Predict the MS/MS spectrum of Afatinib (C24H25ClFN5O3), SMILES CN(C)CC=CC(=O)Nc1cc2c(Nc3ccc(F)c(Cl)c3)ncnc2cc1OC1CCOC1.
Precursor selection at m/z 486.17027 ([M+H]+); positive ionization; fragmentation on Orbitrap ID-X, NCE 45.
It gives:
strong (>30%): 371.07025 [C18H13ClFN4O2+] 343.07526 [C17H13ClFN4O+] 305.06003 [C14H11ClFN4O+] 112.07529 [C6H10NO+] 82.06473 [C5H8N+]
medium (5-30%): 94.06483 [C6H8N+] 84.08044 [C5H10N+]
